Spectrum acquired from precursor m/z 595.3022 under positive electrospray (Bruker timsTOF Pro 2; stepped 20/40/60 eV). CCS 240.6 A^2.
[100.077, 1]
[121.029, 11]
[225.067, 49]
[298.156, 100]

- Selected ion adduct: [2M+H]+
- Neutral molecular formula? C17H19N3O2
- Label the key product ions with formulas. 298.156 C17H20N3O2+, 225.067 C13H9N2O2+
- Present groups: amide, benzene ring, pyridine
- Can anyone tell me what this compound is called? N-[4-(diethylcarbamoyl)phenyl]pyridine-4-carboxamide
- Output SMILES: CCN(CC)C(=O)c1ccc(NC(=O)c2ccncc2)cc1
